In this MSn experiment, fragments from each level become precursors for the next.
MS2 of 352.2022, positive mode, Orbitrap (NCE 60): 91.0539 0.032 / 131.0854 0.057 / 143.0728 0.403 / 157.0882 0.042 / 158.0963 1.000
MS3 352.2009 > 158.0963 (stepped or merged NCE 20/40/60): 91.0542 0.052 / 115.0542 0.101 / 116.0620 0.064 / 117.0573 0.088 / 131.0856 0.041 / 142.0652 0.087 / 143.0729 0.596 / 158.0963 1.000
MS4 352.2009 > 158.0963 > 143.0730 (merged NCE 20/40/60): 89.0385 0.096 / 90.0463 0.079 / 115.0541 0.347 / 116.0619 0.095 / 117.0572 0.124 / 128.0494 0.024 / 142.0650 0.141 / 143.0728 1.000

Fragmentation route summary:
C21H26N3O2+ -(C10H14N2O2)-> C11H12N+ -(CH3)-> C10H9N+
Adduct	[M+H]+
Formula	C21H25N3O2
Smiles	Cc1cccc2c(CCN3C(=O)C4CC5CCCCC5N4C3=O)c[nH]c12
